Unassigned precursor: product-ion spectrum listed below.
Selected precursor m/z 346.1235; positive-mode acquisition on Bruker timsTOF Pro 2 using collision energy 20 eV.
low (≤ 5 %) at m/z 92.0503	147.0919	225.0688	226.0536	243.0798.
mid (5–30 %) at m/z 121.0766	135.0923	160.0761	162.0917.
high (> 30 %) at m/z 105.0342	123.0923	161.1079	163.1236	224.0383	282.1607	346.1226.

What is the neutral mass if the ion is [M+H]+? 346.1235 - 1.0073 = 345.1162 Da.
Formula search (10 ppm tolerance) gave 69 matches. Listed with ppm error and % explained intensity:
C15H24NO4PS -0.4 ppm, 100%
C17H19N3O3S +4.4 ppm, 100%
C14H23N3O3S2 -5.4 ppm, 100%
Explained-intensity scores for C17H19N3O3S and C14H23N3O3S2 are indistinguishable; the molecular formula is C17H19N3O3S (+4.4 ppm, RDBE 10).
My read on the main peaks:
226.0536 C10H12NO3S+, loss of C7H8N2
225.0688 C10H13N2O2S+, loss of C7H7NO
224.0383 C10H10NO3S+, loss of C7H10N2
162.0917 C10H12NO+, loss of C7H8N2O2S
160.0761 C10H10NO+, loss of C7H10N2O2S
123.0923 C7H11N2+, loss of C10H9NO3S
121.0766 C7H9N2+, loss of C10H11NO3S
105.0342 C7H5O+, loss of C10H15N3O2S; benzoyl
Solution: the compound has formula C17H19N3O3S and SMILES CN(Cc1ccccn1)S(=O)(=O)C1CN(C(=O)c2ccccc2)C1.
